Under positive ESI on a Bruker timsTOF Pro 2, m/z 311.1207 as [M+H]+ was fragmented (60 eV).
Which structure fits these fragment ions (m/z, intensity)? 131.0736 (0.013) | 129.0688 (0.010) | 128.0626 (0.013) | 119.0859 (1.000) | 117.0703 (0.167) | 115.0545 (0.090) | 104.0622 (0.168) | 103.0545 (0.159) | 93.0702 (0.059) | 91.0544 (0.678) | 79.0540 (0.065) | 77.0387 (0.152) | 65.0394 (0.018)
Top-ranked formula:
C15H16F2N2O3
What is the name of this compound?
N-[3-(difluoromethoxy)-5-methyl-1,2-oxazol-4-yl]-2-(2,5-dimethylphenyl)acetamide
SMILES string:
Cc1ccc(C)c(CC(=O)Nc2c(OC(F)F)noc2C)c1
